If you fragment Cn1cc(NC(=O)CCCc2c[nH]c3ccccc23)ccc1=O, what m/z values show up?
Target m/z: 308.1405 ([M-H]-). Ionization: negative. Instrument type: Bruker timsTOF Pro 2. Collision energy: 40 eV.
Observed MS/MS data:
108.0335 100.0 (C5H4N2O-), 123.0570 79.8 (C6H7N2O-), 156.0823 36.0 (C11H10N-), 116.0511 33.5 (C8H6N-), 184.0771 27.7 (C12H10NO-), 135.0203 24.1 (C6H3N2O2-), 142.0662 17.0 (C10H8N-), 128.0509 14.1 (C9H6N-), 166.0664 10.5 (C12H8N-), 149.0346 3.5 (C7H5N2O2-), 155.0735 2.7, 308.1438 2.7 (C18H18N3O2-), 130.0655 2.3 (C9H8N-)
